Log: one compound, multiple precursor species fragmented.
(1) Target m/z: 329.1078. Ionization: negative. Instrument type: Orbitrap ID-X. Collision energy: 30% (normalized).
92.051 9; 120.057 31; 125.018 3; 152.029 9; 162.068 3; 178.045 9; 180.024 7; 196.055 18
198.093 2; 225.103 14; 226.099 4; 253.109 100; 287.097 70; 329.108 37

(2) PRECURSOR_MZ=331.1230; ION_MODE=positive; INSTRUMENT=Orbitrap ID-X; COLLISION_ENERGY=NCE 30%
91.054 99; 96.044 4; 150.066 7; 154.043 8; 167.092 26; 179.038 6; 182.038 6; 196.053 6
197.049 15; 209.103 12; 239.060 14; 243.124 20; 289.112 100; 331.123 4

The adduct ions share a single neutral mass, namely 330.1151 from 329.1078 as [M-H]-, 330.1157 from 331.1230 as [M+H]+.
FORMULA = C16H18N4O2S
FRAGMENTS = from the [M-H]- precursor, 287.097 C14H15N4OS-, 253.109 C14H13N4O-, 225.103 C14H13N2O-, 196.055 C8H10N3OS-, 120.057 C6H6N3-
SMILES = CC(=O)Nc1c2c(nn1CC(=O)NCc1ccccc1)CSC2
